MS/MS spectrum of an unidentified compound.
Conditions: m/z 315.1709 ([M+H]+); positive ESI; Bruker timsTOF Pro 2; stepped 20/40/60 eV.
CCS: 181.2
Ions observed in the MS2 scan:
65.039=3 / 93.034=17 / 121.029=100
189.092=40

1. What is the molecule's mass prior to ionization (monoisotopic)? 314.1630
2. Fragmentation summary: 189.092 C12H13O2+, 121.029 C7H5O2+, 93.034 C6H5O+, 65.039 C5H5+
3. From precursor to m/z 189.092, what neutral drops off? C6H10N2O
4. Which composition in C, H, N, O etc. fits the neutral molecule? C18H22N2O3
5. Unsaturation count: 9
6. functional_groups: amide, benzene ring
7. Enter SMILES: Cc1cc(CN(C)C(=O)c2ccc(OC3CCCC3)cc2)no1
